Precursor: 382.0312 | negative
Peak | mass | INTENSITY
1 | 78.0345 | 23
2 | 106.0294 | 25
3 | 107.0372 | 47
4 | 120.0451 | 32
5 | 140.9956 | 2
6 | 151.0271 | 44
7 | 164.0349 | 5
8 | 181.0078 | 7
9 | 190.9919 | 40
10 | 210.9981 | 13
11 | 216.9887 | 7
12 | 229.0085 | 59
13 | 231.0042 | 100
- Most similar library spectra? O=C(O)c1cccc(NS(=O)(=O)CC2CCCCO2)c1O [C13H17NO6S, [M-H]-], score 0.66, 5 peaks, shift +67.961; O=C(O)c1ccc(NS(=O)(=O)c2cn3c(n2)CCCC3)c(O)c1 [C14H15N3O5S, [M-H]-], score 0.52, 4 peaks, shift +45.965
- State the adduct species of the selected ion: [M-H]-
- Formula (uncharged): C15H8F7NO3
- Precursor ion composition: C15H7F7NO3-
- Determine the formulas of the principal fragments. 231.0042 C8H2F7-; 210.9981 C8HF6-; 181.0078 C7H2F5-; 151.0271 C7H5NO3-; 120.0451 C7H6NO-; 107.0372 C6H5NO-; 106.0294 C6H4NO-; 78.0345 C5H4N-
- Hydrogen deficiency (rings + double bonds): 9
- Resolved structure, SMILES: O=C(O)c1cc(NCc2c(F)c(F)c(C(F)(F)F)c(F)c2F)ccc1O
- Best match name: Nelonemdaz
- Which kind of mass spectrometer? Orbitrap ID-X
- Energy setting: NCE 60%
